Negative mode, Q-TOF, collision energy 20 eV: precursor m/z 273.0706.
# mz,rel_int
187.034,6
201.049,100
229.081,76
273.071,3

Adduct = [M-H]-
Neutral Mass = 274.0776
Candidate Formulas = C14H14N2O2S (+1.0 ppm), C7H14N8S2 (-1.5 ppm), C11H15FN2O3S (-3.2 ppm), C16H15ClO2 (+6.6 ppm), C16H12F2O2 (-9.7 ppm); 42 CHNOPSFCl formulas within 10 ppm
Formula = C14H14N2O2S
Fragments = 229.081 C13H13N2S-; 201.049 C11H9N2S-; 187.034 C10H7N2S-
Smiles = CC(C)c1nc(C=Cc2cccs2)ncc1C(=O)O
